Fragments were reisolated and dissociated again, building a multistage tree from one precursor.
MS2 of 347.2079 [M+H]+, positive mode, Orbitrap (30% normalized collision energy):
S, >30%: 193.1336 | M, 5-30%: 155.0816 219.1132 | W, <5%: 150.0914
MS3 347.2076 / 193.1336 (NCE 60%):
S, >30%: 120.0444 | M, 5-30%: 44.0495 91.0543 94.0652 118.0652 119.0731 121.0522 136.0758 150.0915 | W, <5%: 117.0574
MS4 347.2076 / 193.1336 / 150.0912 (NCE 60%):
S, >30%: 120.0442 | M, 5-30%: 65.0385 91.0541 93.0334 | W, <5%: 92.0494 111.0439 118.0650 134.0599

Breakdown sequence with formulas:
C18H27N4O3+, minus C7H10N2O2 gives C11H17N2O+, minus C2H5N gives C9H12NO+
1. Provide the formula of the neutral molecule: C18H26N4O3
2. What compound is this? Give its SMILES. COc1ccccc1N1CCN(C(=O)NC2CCCCNC2=O)CC1
